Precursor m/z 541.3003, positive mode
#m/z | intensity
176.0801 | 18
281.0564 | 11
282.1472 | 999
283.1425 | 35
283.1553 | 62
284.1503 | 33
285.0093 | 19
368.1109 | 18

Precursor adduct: [2M+Na]+
Based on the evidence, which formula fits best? C16H21NO2
Q: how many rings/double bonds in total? 7
Elucidated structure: O=C(C1CCCc2ccccc21)N1CCC(O)CC1
Instrument: Bruker timsTOF Pro 2
Collision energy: stepped 20/40/60 eV
CCS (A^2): 227.9
